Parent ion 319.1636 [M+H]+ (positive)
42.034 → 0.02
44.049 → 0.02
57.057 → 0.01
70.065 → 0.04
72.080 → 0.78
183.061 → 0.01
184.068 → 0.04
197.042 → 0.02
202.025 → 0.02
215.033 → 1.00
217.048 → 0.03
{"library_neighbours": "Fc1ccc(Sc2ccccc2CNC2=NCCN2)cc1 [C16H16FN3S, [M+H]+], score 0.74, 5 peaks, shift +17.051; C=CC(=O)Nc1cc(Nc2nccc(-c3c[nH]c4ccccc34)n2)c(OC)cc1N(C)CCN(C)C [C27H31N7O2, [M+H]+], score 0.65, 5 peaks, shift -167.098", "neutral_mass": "318.1566", "formula": "C18H23FN2S", "fragments": "217.048 C13H10FS+, 215.033 C13H8FS+, 72.080 C4H10N+, 70.065 C4H8N+", "smiles": "CN(C)CCN(C)Cc1ccccc1Sc1ccccc1F", "instrument": "Orbitrap ID-X", "collision_energy": "60% (normalized)"}
